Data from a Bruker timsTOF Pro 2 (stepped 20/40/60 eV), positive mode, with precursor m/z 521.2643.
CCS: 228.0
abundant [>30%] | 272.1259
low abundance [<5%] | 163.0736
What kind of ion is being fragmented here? [2M+Na]+
Which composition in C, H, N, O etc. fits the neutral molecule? C14H19NO3
Main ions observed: 272.1259 C14H19NNaO3+
Predicted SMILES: COC(=O)C(C)(C)NC(=O)Cc1ccccc1C
